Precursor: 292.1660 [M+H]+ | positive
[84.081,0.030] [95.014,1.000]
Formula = C15H21N3O3
Fragments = 95.014 C5H3O2+, 84.081 C5H10N+
Smiles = C1CN2CCC1N(C(=O)C(C)NC(=O)c1ccoc1)CC2
Instrument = Bruker timsTOF Pro 2
Collision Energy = 60 eV
Ccs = 170.0
